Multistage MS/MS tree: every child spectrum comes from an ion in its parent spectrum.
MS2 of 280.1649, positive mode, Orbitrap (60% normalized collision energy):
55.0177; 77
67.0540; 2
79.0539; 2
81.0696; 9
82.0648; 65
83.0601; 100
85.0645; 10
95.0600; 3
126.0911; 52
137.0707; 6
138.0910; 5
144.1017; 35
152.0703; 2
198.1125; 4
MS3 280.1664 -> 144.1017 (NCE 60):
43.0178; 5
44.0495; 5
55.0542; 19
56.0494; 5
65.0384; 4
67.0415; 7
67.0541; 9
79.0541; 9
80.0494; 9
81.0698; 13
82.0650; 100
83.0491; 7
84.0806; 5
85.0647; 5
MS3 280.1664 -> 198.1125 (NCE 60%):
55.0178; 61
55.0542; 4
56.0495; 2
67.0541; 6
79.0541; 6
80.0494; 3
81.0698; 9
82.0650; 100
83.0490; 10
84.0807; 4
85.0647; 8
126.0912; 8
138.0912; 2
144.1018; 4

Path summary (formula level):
C14H22N3O3+ -(C7H8N2O)-> C7H14NO2+
C14H22N3O3+ -(C4H6N2)-> C10H16NO3+
1. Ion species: [M+H]+
2. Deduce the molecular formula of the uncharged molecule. C14H21N3O3
3. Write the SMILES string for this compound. Cc1cnn(CCC(=O)N2CCC(CC(=O)O)CC2)c1
